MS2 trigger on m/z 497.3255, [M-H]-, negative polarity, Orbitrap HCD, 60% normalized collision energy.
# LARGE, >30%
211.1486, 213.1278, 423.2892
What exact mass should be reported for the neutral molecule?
498.3345
Which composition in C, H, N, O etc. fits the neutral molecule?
C31H46O5
Fragment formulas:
423.2892 C28H39O3-, 213.1278 C15H17O-, 211.1486 C16H19-
What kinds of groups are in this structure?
carboxylic acid, alcohol
2D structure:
C(CC(=O)O)C1(C)C2=CCC3(C)C(C(CCC(=C)C(C)C)C(=O)O)C(O)CC3(C)C2=CCC1C(=C)C
Any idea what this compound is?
Poricoic acid A
Give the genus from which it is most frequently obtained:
Wolfiporia
